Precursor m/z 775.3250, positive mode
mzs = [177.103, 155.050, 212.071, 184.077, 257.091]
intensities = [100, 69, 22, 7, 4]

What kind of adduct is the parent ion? [2M+H]+
Which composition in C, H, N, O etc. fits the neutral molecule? C23H21N3O3
The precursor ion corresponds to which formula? C46H43N6O6+
MS2 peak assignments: 212.071 C13H10NO2+; 177.103 C10H13N2O+; 155.050 C11H7O+
What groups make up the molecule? amide, lactam, benzene ring
SMILES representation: O=C(CNC(=O)c1ccc2ccccc2c1)Nc1cccc(N2CCCC2=O)c1
Instrument: Bruker timsTOF Pro 2
Collision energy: 60 eV
CCS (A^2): 276.1
